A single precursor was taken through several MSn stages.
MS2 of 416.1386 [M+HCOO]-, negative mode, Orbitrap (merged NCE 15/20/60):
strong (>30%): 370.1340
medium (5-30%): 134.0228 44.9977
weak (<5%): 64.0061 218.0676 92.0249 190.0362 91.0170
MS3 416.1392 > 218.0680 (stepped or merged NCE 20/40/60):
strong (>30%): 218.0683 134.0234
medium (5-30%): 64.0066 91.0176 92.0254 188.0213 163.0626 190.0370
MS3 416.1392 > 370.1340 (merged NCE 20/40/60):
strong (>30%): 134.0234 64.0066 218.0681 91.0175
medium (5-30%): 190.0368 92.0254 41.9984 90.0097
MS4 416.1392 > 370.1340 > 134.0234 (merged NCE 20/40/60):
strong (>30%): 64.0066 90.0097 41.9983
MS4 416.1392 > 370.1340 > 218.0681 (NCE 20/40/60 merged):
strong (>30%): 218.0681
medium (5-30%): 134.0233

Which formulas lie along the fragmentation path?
C19H22N5O4S- -(C10H14O2S)-> C9H8N5O2-
C19H22N5O4S- -(CH2O2)-> C18H20N5O2S- -(C13H18NOS)-> C5H2N4O-
C19H22N5O4S- -(CH2O2)-> C18H20N5O2S- -(C9H12S)-> C9H8N5O2-
- Which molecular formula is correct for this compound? C18H21N5O2S
- Resolved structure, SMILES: CCOc1nccn2c(CNC(=O)C3(c4cccs4)CCCC3)nnc12
